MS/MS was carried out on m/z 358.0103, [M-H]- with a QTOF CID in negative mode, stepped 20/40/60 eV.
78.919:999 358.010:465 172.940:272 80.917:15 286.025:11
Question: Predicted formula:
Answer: C14H15BrFNO4
Question: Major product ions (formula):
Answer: 172.940 C6H3BrF-, 78.919 Br-
Question: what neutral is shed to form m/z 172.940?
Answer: C8H11NO4
Question: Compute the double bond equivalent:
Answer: 7
Question: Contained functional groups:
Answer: carboxylic acid; amide; benzene ring; aryl fluoride; aryl bromide
Question: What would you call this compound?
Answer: 2-[1-(2-bromo-5-fluorophenyl)-N-(oxan-4-yl)formamido]acetic acid
Question: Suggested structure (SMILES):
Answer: O=C(O)CN(C(=O)c1cc(F)ccc1Br)C1CCOCC1
